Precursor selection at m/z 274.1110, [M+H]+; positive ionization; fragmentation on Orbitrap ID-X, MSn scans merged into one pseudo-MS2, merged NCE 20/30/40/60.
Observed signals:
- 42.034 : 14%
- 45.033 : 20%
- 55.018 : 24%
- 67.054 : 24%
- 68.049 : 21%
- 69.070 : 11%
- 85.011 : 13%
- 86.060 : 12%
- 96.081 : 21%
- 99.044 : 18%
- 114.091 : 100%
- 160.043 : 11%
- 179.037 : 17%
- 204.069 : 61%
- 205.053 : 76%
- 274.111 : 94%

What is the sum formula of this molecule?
C12H19NO4S
For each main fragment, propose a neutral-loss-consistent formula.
205.053 C8H13O4S+; 204.069 C8H14NO3S+; 114.091 C6H12NO+; 67.054 C5H7+; 55.018 C3H3O+
SMILES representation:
C1COCC2(CC2)N1C(=O)C1CCCCS1(=O)=O
